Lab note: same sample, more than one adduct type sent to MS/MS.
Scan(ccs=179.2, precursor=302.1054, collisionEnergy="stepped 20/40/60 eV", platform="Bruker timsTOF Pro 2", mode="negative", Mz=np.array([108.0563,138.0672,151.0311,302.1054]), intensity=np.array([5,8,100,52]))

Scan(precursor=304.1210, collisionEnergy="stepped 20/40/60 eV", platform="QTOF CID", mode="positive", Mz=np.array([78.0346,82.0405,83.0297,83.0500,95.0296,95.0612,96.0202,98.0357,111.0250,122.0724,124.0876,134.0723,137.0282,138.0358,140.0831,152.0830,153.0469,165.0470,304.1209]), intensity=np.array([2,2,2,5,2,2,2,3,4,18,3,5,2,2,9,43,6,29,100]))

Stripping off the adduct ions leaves 303.1127 from 302.1054 as [M-H]-; 303.1137 from 304.1210 as [M+H]+.
{"formula": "C14H14FN5O2", "fragments": "from the [M-H]- precursor, 151.0311 C7H4FN2O-; 138.0672 C6H8N3O-; 108.0563 C5H6N3-", "smiles": "Fc1ccc2oc(NCC3CCOC3c3ncn[nH]3)nc2c1"}
